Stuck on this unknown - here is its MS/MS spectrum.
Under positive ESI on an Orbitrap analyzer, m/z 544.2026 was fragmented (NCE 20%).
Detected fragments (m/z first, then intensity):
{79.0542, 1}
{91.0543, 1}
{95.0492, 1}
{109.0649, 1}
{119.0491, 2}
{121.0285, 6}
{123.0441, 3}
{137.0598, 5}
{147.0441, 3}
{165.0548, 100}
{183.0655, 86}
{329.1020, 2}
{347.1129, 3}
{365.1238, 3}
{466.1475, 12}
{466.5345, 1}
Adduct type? [M+NH4]+
Molecule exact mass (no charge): 526.1686
Determine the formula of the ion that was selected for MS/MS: C24H34NO13+
MS2 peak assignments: 466.1475 C22H26O11+, 183.0655 C9H11O4+, 165.0548 C9H9O3+
Neutral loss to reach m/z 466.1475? C2H8NO2
What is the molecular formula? C24H30O13
What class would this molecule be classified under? Phenylpropanoids and polyketides > Tannins > Hydrolyzable tannins
Structure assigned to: 6-O-Veratroylcatalpol
Predicted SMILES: COc1ccc(C(=O)OC2C3C=COC(OC4OC(CO)C(O)C(O)C4O)C3C3(CO)OC23)cc1OC
